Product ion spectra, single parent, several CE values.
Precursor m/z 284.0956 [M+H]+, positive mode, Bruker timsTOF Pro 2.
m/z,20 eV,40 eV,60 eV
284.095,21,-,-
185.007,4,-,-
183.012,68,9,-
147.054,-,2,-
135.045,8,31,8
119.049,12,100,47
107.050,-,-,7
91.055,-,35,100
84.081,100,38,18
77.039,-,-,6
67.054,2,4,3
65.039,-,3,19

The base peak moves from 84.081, C5H10N+, at the lowest energy to 91.055, C7H7+, at the highest.
Note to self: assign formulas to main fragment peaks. 183.012 C8H7O3S+; 119.049 C8H7O+; 91.055 C7H7+; 84.081 C5H10N+; 65.039 C5H5+
What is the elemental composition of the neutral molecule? C13H17NO4S
Structure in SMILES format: O=S(=O)(NCC1CCCO1)c1ccc2c(c1)CCO2
